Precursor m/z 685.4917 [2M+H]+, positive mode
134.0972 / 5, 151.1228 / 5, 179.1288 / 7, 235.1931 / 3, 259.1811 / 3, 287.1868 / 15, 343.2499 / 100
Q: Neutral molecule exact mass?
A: 342.2420
Q: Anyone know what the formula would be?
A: C20H30N4O
Q: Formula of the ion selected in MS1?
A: C40H61N8O2+
Q: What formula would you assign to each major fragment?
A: 343.2499 C20H31N4O+; 287.1868 C16H23N4O+; 235.1931 C13H23N4+; 179.1288 C9H15N4+; 134.0972 C9H12N+
Q: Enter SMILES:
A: c1cc(C)cc(OC2CCCCC2NCc2cn(C(C)(C)C)nn2)c1
Q: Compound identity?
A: N-[(1-tert-butyl-1H-1,2,3-triazol-4-yl)methyl]-2-(3-methylphenoxy)cyclohexan-1-amine
Q: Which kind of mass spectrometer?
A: Bruker timsTOF Pro 2
Q: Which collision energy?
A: stepped 20/40/60 eV
Q: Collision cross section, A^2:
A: 264.9
